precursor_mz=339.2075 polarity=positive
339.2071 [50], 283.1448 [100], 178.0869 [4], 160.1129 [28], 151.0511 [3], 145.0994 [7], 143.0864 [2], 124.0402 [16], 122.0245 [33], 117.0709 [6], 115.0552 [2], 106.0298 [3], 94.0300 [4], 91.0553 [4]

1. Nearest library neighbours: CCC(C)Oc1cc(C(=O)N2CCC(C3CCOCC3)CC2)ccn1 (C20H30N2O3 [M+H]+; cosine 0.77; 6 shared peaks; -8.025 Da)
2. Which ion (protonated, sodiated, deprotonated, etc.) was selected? [M+H]+
3. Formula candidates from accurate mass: C16H29F3N2S (-0.4 ppm), C21H26N2O2 (+2.4 ppm), C19H31O3P (-2.5 ppm), C13H30N4O4S (+4.3 ppm), C16H32FO4P (-5.9 ppm); 30 CHNOPSFCl formulas within 10 ppm
4. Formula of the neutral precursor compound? C21H26N2O2
5. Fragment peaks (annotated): 283.1448 C17H19N2O2+, 160.1129 C11H14N+, 124.0402 C6H6NO2+, 122.0245 C6H4NO2+, 117.0709 C9H9+
6. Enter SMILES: CC(C)COc1ccc(C(=O)N2CCC(c3ccccc3)C2C)cn1
7. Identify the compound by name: 5-(2-methyl-3-phenylpyrrolidine-1-carbonyl)-2-(2-methylpropoxy)pyridine
8. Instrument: Bruker timsTOF Pro 2
9. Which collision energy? 20/40/60 eV combined
10. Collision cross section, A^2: 193.2
